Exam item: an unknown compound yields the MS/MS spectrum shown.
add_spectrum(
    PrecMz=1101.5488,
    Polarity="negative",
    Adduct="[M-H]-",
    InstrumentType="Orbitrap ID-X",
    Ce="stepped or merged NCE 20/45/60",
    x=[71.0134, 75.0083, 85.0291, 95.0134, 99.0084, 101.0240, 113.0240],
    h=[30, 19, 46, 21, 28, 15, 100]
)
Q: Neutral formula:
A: C54H86O23
Q: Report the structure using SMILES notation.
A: CC1OC(OC2C(C(=O)O)OC(OC3CCC4(C)C(CCC5(C)C4CC=C4C6CC(C)(C)CCC6(C(=O)OC6OC(CO)C(O)C(O)C6O)CCC45C)C3(C)C)C(OC3OC(CO)C(O)C(O)C3O)C2O)C(O)C(O)C1O
Q: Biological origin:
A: Schefflera arboricola
